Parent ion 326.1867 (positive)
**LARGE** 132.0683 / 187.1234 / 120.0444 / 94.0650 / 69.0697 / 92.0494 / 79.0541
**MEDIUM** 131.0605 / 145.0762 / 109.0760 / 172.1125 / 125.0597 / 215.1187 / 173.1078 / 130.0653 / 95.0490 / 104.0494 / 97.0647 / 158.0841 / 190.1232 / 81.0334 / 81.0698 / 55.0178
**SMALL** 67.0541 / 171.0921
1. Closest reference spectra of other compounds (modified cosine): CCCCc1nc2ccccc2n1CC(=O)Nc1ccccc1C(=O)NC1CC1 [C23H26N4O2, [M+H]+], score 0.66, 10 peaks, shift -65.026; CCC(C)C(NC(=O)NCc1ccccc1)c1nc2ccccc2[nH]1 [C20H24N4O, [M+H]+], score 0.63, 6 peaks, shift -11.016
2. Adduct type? [M+H]+
3. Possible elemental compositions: C19H23N3O2 (+1.2 ppm), C13H29Cl2N5 (-1.8 ppm), C17H28NO3P (-3.9 ppm); 14 CHNOPSFCl formulas within 5 ppm
4. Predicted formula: C19H23N3O2
5. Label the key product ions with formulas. 187.1234 C12H15N2+, 132.0683 C8H8N2+, 131.0605 C8H7N2+, 120.0444 C7H6NO+, 94.0650 C6H8N+, 92.0494 C6H6N+, 79.0541 C6H7+, 69.0697 C5H9+
6. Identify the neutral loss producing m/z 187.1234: C7H9NO2
7. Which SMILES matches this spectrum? Nc1ccccc1NC(=O)CCCCCC(=O)Nc1ccccc1
8. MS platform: Orbitrap ID-X
9. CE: NCE 60
